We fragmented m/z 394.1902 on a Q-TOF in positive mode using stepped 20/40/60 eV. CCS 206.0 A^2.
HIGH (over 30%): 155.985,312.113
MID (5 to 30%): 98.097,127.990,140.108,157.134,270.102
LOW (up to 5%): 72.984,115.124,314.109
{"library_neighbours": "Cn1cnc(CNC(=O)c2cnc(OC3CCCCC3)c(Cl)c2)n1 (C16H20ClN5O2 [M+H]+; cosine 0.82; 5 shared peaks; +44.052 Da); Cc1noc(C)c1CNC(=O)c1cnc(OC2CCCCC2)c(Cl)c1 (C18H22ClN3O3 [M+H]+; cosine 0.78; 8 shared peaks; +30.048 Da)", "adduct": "[M+H]+", "formula": "C20H28ClN3O3", "precursor_ion": "C20H29ClN3O3+", "smiles": "CC(=O)N1CCC(CNC(=O)c2cnc(OC3CCCCC3)c(Cl)c2)CC1"}
